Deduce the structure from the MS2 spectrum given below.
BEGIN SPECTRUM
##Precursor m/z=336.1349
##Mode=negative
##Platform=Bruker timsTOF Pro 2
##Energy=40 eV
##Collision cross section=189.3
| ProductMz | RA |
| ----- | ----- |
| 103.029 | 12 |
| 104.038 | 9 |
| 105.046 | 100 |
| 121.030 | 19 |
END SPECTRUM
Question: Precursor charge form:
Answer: [M-H]-
Question: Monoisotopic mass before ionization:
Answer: 337.1426
Question: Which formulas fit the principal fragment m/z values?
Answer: 121.030 C7H5O2-; 105.046 C6H5N2-; 103.029 C6H3N2-
Question: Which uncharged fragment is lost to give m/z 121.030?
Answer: C12H13N3O
Question: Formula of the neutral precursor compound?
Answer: C19H19N3O3
Question: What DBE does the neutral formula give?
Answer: 12
Question: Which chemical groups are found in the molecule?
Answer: amide; nitrile; benzene ring
Question: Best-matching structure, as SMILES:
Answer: n1(C)cc(C#N)cc1C(=O)NC(c1ccc2c(c1)OCCO2)C1CC1
